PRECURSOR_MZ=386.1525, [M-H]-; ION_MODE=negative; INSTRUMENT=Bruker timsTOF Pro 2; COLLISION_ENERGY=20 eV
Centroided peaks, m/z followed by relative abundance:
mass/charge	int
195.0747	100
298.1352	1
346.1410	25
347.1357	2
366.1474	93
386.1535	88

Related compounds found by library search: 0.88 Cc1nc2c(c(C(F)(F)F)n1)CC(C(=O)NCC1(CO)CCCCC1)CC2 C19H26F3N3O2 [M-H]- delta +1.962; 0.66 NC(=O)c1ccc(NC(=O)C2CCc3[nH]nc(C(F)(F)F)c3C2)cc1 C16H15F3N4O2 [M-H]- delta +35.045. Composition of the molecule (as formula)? C18H24F3N3OS. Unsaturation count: 7. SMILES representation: CSC1CCCC(NC(=O)C2CCc3nc(C)nc(C(F)(F)F)c3C2)C1.
